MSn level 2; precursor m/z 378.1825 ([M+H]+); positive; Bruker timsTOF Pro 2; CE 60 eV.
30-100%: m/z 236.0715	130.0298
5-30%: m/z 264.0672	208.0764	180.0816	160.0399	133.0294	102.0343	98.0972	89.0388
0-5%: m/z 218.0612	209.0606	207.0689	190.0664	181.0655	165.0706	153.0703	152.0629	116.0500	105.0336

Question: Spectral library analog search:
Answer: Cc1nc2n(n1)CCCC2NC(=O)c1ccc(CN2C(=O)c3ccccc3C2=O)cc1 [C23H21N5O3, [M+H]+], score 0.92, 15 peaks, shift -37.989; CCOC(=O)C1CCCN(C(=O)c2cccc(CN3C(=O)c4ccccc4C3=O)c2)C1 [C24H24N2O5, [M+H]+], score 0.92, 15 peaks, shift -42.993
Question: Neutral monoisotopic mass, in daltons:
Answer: 377.1739
Question: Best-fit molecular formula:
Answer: C22H23N3O3
Question: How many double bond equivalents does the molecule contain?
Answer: 13
Question: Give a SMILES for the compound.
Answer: CN1CCC(NC(=O)c2ccc(CN3C(=O)c4ccccc4C3=O)cc2)CC1
Question: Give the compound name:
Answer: 4-[(1,3-dioxo-2,3-dihydro-1H-isoindol-2-yl)methyl]-N-(1-methylpiperidin-4-yl)benzamide
